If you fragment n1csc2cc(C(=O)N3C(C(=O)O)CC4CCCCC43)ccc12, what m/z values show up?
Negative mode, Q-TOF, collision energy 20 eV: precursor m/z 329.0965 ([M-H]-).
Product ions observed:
ABUNDANT, above 30% of base peak: 134.007 [C7H4NS-]	285.107 [C16H17N2OS-]	329.097 [C17H17N2O3S-]. LESS ABUNDANT, 5-30%: 283.091 [C16H15N2OS-]. LOW ABUNDANCE, below 5%: 150.093 [C9H12NO-]	203.028 [C10H7N2OS-]	255.097 [C15H15N2S-].
